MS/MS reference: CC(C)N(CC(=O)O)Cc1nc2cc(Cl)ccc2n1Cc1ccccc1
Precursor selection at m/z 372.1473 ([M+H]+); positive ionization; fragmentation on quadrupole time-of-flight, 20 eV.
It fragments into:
130.087 = 10 = C6H12NO2+
243.069 = 11 = C14H12ClN2+
255.069 = 93 = C15H12ClN2+
326.142 = 2 = C19H21ClN3+
330.100 = 3 = C17H17ClN3O2+
372.147 = 100 = C20H23ClN3O2+
